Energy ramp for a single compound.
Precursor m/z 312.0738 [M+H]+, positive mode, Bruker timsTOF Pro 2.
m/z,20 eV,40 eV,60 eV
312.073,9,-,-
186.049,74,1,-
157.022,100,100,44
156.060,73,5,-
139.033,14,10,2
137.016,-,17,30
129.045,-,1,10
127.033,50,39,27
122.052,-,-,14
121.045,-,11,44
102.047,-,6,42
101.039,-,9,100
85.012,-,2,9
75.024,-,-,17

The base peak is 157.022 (C8H7ClF+) when the collision energy is low and 101.039 (C8H5+) when it is high.
Question: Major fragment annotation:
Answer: 186.049 C9H10ClFN+; 157.022 C8H7ClF+; 156.060 C6H10N3S+; 139.033 C6H7N2S+; 137.016 C8H6Cl+; 127.033 C5H7N2S+; 121.045 C8H6F+; 101.039 C8H5+
Question: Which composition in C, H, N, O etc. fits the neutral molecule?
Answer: C14H15ClFN3S
Question: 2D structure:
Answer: CC(NCc1nnc(C2CC2)s1)c1c(F)cccc1Cl
Question: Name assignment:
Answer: [1-(2-chloro-6-fluorophenyl)ethyl][(5-cyclopropyl-1,3,4-thiadiazol-2-yl)methyl]amine
